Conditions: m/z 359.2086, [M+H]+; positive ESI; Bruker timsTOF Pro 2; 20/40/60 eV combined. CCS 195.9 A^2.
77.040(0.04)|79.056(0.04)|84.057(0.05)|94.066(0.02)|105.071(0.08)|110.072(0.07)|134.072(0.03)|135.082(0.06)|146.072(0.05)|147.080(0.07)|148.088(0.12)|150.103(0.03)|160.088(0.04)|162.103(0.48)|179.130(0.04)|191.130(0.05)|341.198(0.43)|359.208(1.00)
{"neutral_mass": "358.2005", "formula": "C19H26N4O3", "fragments": "341.198 C19H25N4O2+; 162.103 C9H12N3+; 148.088 C8H10N3+; 147.080 C10H11O+; 105.071 C8H9+", "groups": "amide; alcohol; benzene ring", "smiles": "O(CC(=O)NCC1CC(c2nncn2C)CC1O)c1cc(C)cc(C)c1"}
